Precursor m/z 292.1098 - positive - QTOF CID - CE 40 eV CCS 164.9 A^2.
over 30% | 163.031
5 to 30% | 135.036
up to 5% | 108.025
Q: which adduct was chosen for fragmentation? [M+H]+. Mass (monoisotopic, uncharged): 291.1019. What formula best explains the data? C14H14FN3O3. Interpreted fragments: 163.031 C8H4FN2O+, 135.036 C7H4FN2+. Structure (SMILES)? c12ccc(C(=O)NCC3(C(=O)OC)CC3)c(F)c1nc[nH]2.
